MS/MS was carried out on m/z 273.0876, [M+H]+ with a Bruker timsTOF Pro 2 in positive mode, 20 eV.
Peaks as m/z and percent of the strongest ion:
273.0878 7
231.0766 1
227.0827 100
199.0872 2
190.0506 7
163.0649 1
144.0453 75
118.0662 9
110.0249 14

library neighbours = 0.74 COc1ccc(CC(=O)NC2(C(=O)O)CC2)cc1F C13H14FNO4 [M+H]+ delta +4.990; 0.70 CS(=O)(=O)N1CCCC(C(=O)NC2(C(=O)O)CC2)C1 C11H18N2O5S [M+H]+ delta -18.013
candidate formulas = C14H12N2O4 (+2.3 ppm), C8H14F2N2O6 (-6.1 ppm), C9H18F2N2OS2 (-9.3 ppm); 35 CHNOPSFCl formulas within 10 ppm
formula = C14H12N2O4
fragments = 227.0827 C13H11N2O2+; 144.0453 C9H6NO+; 110.0249 C5H4NO2+
neutral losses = CH2O2 (formic acid (or H2O + CO)) to 227.0827
name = 1-(5-methyl-1,2-oxazole-3-carbonyl)-2,3-dihydro-1H-indole-3-carboxylic acid
smiles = Cc1cc(C(=O)N2CC(C(=O)O)c3ccccc32)no1
